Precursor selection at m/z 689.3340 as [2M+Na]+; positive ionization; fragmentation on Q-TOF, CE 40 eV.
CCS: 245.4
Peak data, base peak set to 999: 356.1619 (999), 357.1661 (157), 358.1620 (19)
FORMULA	C14H27N3O4S
